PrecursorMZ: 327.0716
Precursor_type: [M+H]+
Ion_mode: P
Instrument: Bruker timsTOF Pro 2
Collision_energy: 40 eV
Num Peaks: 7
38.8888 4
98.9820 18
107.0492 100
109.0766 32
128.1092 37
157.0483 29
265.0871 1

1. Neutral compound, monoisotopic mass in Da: 326.0634
2. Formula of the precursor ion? C15H14ClF2N2O2+
3. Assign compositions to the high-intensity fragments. 107.0492 C7H7O+
4. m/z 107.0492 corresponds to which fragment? C7H7O+
5. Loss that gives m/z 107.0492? C8H7ClF2N2O
6. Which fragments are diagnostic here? 107.0492 = hydroxybenzyl
7. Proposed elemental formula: C15H13ClF2N2O2
8. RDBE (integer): 9
9. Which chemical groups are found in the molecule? amide, benzene ring, pyridine, aryl chloride
10. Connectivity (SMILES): CN(Cc1ccc(OC(F)F)cc1)C(=O)c1ccc(Cl)cn1
